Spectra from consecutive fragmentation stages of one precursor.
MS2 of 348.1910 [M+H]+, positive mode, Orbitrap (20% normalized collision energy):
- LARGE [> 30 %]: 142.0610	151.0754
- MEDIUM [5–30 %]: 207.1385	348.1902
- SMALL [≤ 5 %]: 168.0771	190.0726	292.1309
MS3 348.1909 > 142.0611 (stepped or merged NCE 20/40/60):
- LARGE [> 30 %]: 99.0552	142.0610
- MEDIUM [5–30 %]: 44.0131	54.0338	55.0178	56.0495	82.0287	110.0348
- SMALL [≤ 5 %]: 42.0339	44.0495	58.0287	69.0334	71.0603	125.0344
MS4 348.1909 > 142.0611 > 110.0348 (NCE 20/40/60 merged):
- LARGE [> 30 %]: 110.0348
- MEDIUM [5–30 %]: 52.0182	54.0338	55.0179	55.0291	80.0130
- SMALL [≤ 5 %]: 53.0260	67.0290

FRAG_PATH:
C18H26N3O4+ -(C13H18O2)-> C5H8N3O2+ -(CH4O)-> C4H4N3O+
formula	C18H25N3O4
smiles	Cn1[nH]c(=O)cc1C(=O)NC(C)c1ccc(OCCCC)c(OC)c1
